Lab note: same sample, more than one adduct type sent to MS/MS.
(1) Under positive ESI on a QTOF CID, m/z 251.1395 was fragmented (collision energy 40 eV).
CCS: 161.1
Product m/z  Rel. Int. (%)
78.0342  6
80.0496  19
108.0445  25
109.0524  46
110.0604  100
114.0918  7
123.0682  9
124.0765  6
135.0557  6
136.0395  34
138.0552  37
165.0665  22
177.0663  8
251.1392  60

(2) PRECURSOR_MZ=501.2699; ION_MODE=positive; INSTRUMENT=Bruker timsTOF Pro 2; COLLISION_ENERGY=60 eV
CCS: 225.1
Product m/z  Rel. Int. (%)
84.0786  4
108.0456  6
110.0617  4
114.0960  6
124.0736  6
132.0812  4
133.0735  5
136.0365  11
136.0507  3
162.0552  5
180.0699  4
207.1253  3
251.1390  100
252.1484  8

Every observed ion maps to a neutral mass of 250.1322 from 251.1395 as [M+H]+, 250.1313 from 501.2699 as [2M+H]+.
Question: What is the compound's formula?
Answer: C13H18N2O3
Question: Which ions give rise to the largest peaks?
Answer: from the [M+H]+ precursor, 138.0552 C7H8NO2+, 136.0395 C7H6NO2+, 110.0604 C6H8NO+, 109.0524 C6H7NO+, 108.0445 C6H6NO+
Question: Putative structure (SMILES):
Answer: Cn1ccc(C(=O)N2CCOC(C)(C)C2)cc1=O
